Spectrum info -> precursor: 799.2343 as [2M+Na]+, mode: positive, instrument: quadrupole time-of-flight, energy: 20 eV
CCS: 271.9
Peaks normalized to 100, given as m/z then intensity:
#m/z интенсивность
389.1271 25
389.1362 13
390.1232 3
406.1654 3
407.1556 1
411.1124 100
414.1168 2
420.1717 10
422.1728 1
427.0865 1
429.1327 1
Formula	C23H17FN2O3
Rdbe	16
